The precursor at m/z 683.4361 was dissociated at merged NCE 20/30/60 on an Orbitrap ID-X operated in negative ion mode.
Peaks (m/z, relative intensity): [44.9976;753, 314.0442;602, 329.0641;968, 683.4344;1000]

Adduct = [M+HCOO]-
Neutral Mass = 638.4394
Precursor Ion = C37H63O11-
Fragments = 44.9976 CHO2-
Formula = C36H62O9
Rdbe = 6
Class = Lipids and lipid-like molecules / Steroids and steroid derivatives
Groups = alcohol; glycoside; steroid-type tetracycle
Smiles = CC(CCC(O)C(C)(C)O)C1CCC2(C)C3CC=C4C(CCC(OC5OC(CO)C(O)C(O)C5O)C4(C)C)C3(C)C(O)CC12C
Name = Mogroside I E1
